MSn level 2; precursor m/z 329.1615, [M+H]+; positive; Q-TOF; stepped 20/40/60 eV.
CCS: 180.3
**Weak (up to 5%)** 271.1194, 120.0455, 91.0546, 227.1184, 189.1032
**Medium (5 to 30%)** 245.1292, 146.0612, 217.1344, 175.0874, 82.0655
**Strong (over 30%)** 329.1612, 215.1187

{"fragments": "245.1292 C14H17N2O2+; 215.1187 C13H15N2O+; 146.0612 C9H8NO+", "formula": "C17H20N4O3", "rdbe": "10", "groups": "tertiary amine; nitrile; benzene ring; morpholine", "smiles": "Cc1noc(C2CN(CCOc3ccccc3C#N)CC(C)O2)n1", "name": "2-{2-[(2R,6R)-2-methyl-6-(3-methyl-1,2,4-oxadiazol-5-yl)morpholin-4-yl]ethoxy}benzonitrile"}
